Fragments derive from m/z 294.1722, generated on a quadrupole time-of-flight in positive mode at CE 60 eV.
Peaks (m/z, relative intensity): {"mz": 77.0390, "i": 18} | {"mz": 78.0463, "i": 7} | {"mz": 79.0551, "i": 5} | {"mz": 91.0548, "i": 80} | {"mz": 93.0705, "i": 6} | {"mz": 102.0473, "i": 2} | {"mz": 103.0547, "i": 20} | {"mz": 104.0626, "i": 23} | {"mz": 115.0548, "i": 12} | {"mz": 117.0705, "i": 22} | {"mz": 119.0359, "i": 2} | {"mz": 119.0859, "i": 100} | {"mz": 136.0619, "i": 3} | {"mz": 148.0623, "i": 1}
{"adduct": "[M+H]+", "neutral_mass": "293.1640", "precursor_ion": "C17H20N5+", "fragments": "119.0859 C9H11+; 104.0626 C8H8+; 91.0548 C7H7+", "diagnostic_ions": "136.0619 = protonated adenine; 91.0548 = benzyl/tropylium; 77.0390 = phenyl", "formula": "C17H19N5", "rdbe": "11", "groups": "aniline nitrogen; benzene ring; imidazole; pyrimidine", "smiles": "Cc1ccc(CNc2ncnc3c2ncn3C2CC2)c(C)c1"}
